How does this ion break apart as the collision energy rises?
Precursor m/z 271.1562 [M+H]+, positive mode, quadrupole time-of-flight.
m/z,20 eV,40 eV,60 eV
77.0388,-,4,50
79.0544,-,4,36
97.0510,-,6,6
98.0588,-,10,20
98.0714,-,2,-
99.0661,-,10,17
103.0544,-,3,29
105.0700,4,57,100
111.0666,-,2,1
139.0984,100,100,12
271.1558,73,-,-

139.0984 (C6H11N4+) is most intense at low collision energy but is overtaken by 105.0700 (C8H9+) at high collision energy.
Question: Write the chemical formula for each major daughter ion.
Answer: 139.0984 C6H11N4+; 105.0700 C8H9+; 103.0544 C8H7+; 99.0661 C3H7N4+; 79.0544 C6H7+; 77.0388 C6H5+
Question: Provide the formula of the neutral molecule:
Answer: C15H18N4O
Question: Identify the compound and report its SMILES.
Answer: C1(n2c(C)nnc2NC(=O)Cc2ccc(C)cc2)CC1
